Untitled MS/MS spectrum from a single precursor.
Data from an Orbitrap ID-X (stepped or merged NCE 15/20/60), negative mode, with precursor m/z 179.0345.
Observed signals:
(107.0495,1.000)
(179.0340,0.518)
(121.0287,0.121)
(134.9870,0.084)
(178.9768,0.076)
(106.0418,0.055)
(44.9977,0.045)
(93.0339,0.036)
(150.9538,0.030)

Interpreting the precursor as [M-H]- gives M = 179.0345 + 1.0073, i.e. 180.0418 Da.
Only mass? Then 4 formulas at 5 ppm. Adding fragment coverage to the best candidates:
C7H10F2OS -1.5 ppm, 80%
C4H9ClN4O2 +2.1 ppm, 3%
C9H8O4 -2.7 ppm, 92%
C10H9FS +4.9 ppm, 0%
C7H10F2OS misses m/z 44.9977; C9H8O4 gets it as CHO2-.
Going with C9H8O4 here - most fragments fit it, -2.7 ppm off, RDBE 6.
Here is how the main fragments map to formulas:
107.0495 C7H7O-, loss of C2O3
106.0418 C7H6O-, loss of C2HO3
93.0339 C6H5O-, loss of C3H2O3
44.9977 CHO2-, loss of C8H6O2
Rough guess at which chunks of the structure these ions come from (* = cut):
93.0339 *c1ccc(O)cc1
On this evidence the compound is 2-Hydroxy-3-(4-hydroxy-phenyl)-propenoic acid (C9H8O4), SMILES O=C(O)C(O)=Cc1ccc(O)cc1.
npclassifier: Shikimates and Phenylpropanoids > Phenylpropanoids (C6-C3)
